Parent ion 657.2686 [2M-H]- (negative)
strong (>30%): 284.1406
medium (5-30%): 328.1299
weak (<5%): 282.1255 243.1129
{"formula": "C17H19N3O4", "precursor_ion": "C34H37N6O8-", "fragments": "328.1299 C17H18N3O4-; 284.1406 C16H18N3O2-", "rdbe": "10", "smiles": "CC(C)Nc1ccc(C(=O)N2CCc3occc3C2C(=O)O)cn1", "instrument": "Bruker timsTOF Pro 2", "collision_energy": "40 eV", "ccs": "239.8"}
